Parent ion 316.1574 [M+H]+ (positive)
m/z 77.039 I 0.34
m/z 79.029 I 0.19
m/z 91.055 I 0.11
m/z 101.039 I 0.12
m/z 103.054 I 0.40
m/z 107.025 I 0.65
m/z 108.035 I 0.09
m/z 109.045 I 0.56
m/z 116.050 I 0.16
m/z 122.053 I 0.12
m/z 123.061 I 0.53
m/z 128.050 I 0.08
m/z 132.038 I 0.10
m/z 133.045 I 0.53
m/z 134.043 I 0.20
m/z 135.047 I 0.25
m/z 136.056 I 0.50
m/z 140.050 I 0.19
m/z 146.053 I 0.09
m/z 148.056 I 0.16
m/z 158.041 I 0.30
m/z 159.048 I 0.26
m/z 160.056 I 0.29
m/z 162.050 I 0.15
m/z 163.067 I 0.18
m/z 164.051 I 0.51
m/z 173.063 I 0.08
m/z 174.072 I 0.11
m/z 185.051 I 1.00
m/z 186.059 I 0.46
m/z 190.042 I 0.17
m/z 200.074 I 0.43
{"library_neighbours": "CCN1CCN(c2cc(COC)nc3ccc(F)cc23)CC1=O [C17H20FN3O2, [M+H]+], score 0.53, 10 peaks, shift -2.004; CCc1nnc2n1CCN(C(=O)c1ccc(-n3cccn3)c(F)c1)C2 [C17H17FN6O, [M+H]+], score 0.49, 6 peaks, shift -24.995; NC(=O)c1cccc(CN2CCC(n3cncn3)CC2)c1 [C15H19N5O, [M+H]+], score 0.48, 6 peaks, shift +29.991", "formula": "C16H18FN5O", "smiles": "Cc1noc2ncnc(NCc3ccc(F)c(CN(C)C)c3)c12", "instrument": "Bruker timsTOF Pro 2", "collision_energy": "60 eV", "ccs": "172.5"}
